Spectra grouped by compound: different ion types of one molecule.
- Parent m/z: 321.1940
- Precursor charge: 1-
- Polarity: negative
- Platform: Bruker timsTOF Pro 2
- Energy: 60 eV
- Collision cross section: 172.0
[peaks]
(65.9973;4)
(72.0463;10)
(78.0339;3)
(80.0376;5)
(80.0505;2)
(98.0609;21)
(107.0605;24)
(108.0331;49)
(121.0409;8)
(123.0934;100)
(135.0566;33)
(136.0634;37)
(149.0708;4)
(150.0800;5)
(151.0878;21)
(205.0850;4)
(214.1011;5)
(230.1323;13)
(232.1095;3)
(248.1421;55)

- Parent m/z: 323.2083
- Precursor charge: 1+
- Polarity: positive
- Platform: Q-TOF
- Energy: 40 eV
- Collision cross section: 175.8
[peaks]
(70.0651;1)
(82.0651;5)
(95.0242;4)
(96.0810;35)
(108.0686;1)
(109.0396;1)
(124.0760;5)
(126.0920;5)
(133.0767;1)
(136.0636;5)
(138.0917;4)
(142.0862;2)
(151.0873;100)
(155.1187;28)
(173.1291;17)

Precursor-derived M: 322.2013 from 321.1940 as [M-H]-; 322.2010 from 323.2083 as [M+H]+.
Question: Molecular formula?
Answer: C16H26N4O3
Question: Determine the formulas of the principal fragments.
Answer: from the [M-H]- precursor, 248.1421 C13H18N3O2-; 136.0634 C7H8N2O-; 135.0566 C7H7N2O-; 123.0934 C7H11N2-; 108.0331 C5H4N2O-
Question: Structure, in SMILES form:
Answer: CNC(=O)CC1(O)CCCN(C(=O)c2c[nH]nc2C(C)(C)C)C1
